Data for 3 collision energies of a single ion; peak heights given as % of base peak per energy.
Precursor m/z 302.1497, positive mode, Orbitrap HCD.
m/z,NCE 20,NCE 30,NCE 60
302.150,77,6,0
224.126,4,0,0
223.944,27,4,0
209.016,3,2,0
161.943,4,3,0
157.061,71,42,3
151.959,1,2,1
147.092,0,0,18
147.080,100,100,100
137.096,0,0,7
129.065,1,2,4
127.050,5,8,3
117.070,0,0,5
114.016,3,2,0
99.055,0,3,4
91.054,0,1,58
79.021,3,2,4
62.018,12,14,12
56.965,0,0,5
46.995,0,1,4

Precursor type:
[M+H]+
What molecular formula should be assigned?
C16H19N3O3
Which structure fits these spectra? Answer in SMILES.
CCCc1ccc(C(=O)N2CC(N3C(=O)CNC3=O)C2)cc1
Name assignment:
3-[1-(4-propylbenzoyl)azetidin-3-yl]imidazolidine-2,4-dione
